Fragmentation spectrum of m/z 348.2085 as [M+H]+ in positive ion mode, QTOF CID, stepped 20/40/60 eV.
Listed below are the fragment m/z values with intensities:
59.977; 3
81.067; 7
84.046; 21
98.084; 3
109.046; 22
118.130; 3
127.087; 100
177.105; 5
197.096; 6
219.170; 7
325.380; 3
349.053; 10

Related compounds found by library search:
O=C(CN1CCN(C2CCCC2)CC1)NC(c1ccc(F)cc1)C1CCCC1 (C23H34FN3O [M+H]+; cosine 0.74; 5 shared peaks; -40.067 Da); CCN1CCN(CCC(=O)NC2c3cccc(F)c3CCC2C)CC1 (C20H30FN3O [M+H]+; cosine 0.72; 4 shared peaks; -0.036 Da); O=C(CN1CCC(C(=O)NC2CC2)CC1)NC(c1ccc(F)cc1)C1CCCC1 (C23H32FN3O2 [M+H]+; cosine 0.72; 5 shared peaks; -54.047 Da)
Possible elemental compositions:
C19H26FN3O2 (+0.9 ppm), C17H25F4N3 (+8.0 ppm), C14H24F3N7 (-9.5 ppm); 26 CHNOPSFCl formulas within 10 ppm
Formula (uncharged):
C19H26FN3O2
Do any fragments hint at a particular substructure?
109.046 = fluorobenzyl
Functional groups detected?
urea, benzene ring, aryl fluoride
Report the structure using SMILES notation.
Cc1cc(CN(C)C(=O)NC(CC(C)(C)C)c2ccc(F)cc2)no1
